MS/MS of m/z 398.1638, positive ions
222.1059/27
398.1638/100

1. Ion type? [M+H]+
2. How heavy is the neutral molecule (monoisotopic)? 397.1572
3. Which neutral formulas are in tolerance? C15H29ClF4NO2P (+1.2 ppm), C20H23N5O2S (-1.8 ppm), C28H19N3 (-3.5 ppm), C18H22F3N5S (+4.3 ppm), C11H23F4N5O6 (-4.8 ppm); 54 CHNOPSFCl formulas within 5 ppm
4. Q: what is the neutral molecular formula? C20H23N5O2S
5. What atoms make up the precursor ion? C20H24N5O2S+
6. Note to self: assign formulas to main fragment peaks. 222.1059 C11H16N3S+
7. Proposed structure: COc1ccc2c(=O)n(CC3CCN(c4nnc(C5CC5)s4)CC3)cnc2c1
8. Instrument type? Orbitrap ID-X
9. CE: NCE 20
